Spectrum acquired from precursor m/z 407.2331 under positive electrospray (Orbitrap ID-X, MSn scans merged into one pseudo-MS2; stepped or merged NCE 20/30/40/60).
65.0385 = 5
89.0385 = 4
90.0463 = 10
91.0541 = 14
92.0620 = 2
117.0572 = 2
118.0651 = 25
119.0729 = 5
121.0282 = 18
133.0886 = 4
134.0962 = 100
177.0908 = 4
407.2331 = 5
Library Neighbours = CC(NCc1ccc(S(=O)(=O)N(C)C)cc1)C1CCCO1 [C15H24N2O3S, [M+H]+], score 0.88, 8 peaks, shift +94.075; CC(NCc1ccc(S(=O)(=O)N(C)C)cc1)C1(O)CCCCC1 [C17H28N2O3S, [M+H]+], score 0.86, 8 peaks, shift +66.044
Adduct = [M+H]+
Neutral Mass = 406.2256
Candidate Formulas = C25H30N2O3 (+0.4 ppm), C21H34F3O2P (+2.4 ppm), C24H35ClO3 (-4.1 ppm); 33 CHNOPSFCl formulas within 5 ppm
Formula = C25H30N2O3
Fragments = 177.0908 C11H13O2+; 134.0962 C9H12N+; 121.0282 C7H5O2+; 119.0729 C8H9N+; 118.0651 C8H8N+; 91.0541 C7H7+; 90.0463 C7H6+; 65.0385 C5H5+
Smiles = CC(C)COc1ccc(C(=O)N(Cc2ccc(N(C)C)cc2)Cc2ccco2)cc1
